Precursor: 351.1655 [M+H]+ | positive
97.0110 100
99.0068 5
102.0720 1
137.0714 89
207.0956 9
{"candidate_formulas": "C17H23FN4OS (+1.6 ppm), C14H24F2N4O2S (-1.7 ppm), C14H21F3N4O3 (+4.7 ppm), C13H23FN4O6 (-5.5 ppm); 56 CHNOPSFCl formulas within 10 ppm", "formula": "C17H23FN4OS", "fragments": "207.0956 C11H15N2S+, 137.0714 C7H9N2O+, 97.0110 C5H5S+", "smiles": "Cc1nn(C)c(C)c1C(=O)NCC1CC(F)CN1Cc1cccs1", "instrument": "Bruker timsTOF Pro 2", "collision_energy": "40 eV", "ccs": "180.7"}
